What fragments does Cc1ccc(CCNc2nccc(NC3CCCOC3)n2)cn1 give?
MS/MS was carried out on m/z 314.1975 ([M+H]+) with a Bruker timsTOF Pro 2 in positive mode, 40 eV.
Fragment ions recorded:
**big peaks [>30%]** 120.081
**mid-size peaks [5-30%]** 111.067 / 195.125
**small peaks [<5%]** 314.198
